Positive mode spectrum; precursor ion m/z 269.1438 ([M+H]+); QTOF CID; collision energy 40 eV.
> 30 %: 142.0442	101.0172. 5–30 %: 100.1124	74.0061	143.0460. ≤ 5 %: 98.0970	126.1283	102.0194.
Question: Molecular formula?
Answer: C12H20N4OS
Question: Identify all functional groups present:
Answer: amide; aniline nitrogen; piperidine
Question: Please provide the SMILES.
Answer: Cc1nsc(NC(C)C(=O)N2CCCCC2C)n1
